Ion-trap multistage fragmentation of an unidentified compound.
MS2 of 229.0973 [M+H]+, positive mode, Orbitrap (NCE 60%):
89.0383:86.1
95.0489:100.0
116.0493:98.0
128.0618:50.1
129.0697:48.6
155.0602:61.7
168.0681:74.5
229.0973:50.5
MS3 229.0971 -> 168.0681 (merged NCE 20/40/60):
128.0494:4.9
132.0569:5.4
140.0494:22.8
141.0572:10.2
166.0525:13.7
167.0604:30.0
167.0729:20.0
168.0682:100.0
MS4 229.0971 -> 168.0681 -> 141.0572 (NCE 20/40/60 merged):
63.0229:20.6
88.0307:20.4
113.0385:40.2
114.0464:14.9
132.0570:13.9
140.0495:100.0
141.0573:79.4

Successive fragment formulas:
C13H13N2O2+ -(C2H5O2)-> C11H8N2+ -(CHN)-> C10H7N+
formula	C13H12N2O2
smiles	O=C(O)c1cc(C2CC2)nn1-c1ccccc1
